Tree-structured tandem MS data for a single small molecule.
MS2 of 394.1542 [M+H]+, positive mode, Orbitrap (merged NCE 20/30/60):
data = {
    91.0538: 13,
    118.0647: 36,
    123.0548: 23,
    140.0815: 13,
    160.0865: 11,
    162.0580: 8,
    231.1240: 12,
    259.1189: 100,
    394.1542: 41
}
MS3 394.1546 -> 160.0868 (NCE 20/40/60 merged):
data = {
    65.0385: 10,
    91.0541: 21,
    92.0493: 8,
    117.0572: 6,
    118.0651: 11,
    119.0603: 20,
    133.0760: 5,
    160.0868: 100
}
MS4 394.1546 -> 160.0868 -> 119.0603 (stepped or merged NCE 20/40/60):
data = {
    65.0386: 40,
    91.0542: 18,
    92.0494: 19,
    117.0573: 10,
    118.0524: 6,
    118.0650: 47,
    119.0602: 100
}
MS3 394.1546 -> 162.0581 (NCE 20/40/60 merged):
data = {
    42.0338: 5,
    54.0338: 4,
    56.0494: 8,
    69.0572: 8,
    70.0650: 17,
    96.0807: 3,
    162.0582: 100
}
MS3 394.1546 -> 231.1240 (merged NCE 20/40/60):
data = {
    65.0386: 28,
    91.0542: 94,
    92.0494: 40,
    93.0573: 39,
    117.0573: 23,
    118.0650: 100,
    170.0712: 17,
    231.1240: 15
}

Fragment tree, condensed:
C17H24N5O4S+ -(C8H14N2O4S)-> C9H10N3+ -(C2H3N)-> C7H7N2+
C17H24N5O4S+ -(C11H12N4O2)-> C6H12NO2S+
C17H24N5O4S+ -(C5H9NO3S)-> C12H15N4O+
FORMULA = C17H23N5O4S
SMILES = CC1N=C(C(=O)NCCN2CCS(=O)(=O)CC2)NN(c2ccccc2)C1=O
